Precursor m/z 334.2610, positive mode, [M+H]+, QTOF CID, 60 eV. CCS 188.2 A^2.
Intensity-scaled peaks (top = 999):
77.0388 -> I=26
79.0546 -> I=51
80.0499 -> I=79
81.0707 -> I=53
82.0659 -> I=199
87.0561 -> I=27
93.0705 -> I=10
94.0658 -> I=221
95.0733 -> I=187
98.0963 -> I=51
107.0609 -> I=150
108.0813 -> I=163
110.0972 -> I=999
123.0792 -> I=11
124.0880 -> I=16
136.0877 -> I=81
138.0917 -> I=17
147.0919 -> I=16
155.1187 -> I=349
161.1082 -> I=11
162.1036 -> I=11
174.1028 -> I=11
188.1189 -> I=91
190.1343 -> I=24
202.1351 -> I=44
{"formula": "C18H31N5O", "smiles": "Cc1cnc(C)c(NCC2CCN(CC(=O)NC(C)(C)C)CC2)n1", "name": "N-tert-butyl-2-(4-{[(3,6-dimethylpyrazin-2-yl)amino]methyl}piperidin-1-yl)acetamide"}
